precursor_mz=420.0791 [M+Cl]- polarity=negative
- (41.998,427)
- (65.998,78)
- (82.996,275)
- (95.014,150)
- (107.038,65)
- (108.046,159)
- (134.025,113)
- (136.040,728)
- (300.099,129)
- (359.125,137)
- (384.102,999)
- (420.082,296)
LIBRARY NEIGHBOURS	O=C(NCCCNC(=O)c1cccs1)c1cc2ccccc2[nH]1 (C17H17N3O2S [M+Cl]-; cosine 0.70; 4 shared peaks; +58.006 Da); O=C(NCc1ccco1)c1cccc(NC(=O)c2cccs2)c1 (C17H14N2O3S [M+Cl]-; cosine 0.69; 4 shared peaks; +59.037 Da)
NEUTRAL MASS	385.1096
CANDIDATE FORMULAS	C19H19N3O4S (+0.2 ppm), C21H20ClNO4 (+4.2 ppm), C15H18F2N5O3P (-4.8 ppm); 71 CHNOPSFCl formulas within 5 ppm
FORMULA	C19H19N3O4S
PRECURSOR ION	C19H19ClN3O4S-
FRAGMENTS	384.102 C19H18N3O4S-, 136.040 C7H6NO2-, 108.046 C6H6NO-, 82.996 C4H3S-, 41.998 CNO-
NEUTRAL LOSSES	ClH (hydrogen chloride) to 384.102
DIAGNOSTIC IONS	41.998 = cyanate
SMILES	O=C(NC1CC2CC1N(C(=O)Nc1ccc3c(c1)OCO3)C2)c1cccs1
INSTRUMENT	Orbitrap ID-X, MSn scans merged into one pseudo-MS2
COLLISION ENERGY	stepped or merged NCE 15/20/40/60
